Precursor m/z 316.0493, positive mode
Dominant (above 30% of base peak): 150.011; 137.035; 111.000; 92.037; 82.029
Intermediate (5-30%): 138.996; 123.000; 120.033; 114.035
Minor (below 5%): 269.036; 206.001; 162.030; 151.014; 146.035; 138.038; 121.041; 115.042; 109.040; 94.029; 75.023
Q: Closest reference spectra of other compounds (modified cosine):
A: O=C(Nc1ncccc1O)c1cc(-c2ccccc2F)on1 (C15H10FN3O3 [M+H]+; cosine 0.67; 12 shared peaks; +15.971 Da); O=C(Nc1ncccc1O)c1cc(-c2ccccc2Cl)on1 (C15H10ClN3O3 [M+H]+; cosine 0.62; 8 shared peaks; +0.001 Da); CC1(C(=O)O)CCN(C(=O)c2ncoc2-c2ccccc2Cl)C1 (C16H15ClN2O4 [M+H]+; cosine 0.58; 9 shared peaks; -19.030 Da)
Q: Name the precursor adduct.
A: [M+H]+
Q: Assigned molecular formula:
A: C15H10ClN3O3
Q: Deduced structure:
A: O=C(Nc1cnccc1O)c1cc(-c2cccc(Cl)c2)on1
Q: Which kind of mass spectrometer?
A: Bruker timsTOF Pro 2
Q: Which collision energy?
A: 60 eV
Q: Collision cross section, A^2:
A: 177.5
